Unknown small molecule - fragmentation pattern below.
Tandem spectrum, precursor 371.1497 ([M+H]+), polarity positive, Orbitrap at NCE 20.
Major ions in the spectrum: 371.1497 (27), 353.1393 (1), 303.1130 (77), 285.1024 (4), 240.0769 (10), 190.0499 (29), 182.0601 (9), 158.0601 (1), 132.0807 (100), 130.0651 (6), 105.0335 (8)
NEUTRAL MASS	370.1430
PRECURSOR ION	C22H19N4O2+
FRAGMENTS	303.1130 C19H15N2O2+, 285.1024 C19H13N2O+, 132.0807 C9H10N+, 130.0651 C9H8N+
FORMULA	C22H18N4O2
RDBE	16
GROUPS	amide, benzene ring, pyrazole
SMILES	O=C(c1coc(-c2ccccc2)n1)N1CC(n2cccn2)Cc2ccccc21
